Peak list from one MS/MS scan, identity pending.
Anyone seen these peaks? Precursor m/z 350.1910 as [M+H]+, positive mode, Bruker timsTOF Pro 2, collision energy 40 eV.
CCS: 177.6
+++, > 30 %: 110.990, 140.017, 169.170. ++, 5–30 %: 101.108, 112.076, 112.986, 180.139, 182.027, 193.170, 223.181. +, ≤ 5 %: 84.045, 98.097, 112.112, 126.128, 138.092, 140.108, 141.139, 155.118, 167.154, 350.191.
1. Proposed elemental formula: C18H27N3O2S
2. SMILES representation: O=C(NCCC(=O)N1CCCN(CC2CCC2)CC1)c1cccs1
